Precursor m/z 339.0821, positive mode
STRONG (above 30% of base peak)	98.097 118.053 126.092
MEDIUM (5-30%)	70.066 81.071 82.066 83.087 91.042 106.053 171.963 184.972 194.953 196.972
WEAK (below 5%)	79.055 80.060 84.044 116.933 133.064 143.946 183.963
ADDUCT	[M+H]+
FORMULA	C14H19BrN4O
GROUPS	urea, piperidine, pyrimidine, aryl bromide
SMILES	CC1CCCCN1C(=O)N1CC(c2ncc(Br)cn2)C1
INSTRUMENT	Bruker timsTOF Pro 2
COLLISION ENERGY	60 eV
CCS	170.4
